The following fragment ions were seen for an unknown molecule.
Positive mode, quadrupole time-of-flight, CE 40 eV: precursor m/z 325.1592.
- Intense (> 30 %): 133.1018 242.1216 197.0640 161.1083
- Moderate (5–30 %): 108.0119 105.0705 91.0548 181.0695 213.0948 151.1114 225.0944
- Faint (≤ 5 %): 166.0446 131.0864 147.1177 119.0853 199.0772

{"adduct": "[M+H]+", "neutral_mass": "324.1508", "precursor_ion": "C16H25N2O3S+", "fragments": "242.1216 C12H20NO2S+, 197.0640 C10H13O2S+, 181.0695 C10H13OS+, 133.1018 C10H13+, 108.0119 C2H6NO2S+", "formula": "C16H24N2O3S", "rdbe": "6", "groups": "urea, benzene ring", "name": "1-[2-(4-tert-butylbenzenesulfonyl)ethyl]-3-(prop-2-en-1-yl)urea", "smiles": "S(=O)(=O)(CCNC(=O)NCC=C)c1ccc(C(C)(C)C)cc1"}
